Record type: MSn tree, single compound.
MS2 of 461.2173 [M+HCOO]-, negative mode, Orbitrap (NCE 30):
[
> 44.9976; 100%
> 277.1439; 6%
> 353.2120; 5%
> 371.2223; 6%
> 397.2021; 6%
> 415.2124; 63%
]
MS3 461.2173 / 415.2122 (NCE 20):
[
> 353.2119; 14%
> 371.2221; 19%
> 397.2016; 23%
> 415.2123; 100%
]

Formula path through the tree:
C25H33O8-, minus CH2O2 gives C24H31O6-
Formula	C24H32O6
Smiles	CC12CCC(O)CC1CCC1C2C(=O)C(O)C2(C)C(c3ccc(=O)oc3)CCC12O
